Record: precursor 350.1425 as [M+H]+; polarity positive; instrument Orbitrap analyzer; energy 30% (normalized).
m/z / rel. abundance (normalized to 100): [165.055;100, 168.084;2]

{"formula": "C18H23NO4S", "groups": "amide, alcohol, methoxy, benzene ring, thiophene", "smiles": "COc1cccc(C(=O)NCCC(CCO)c2cccs2)c1OC"}
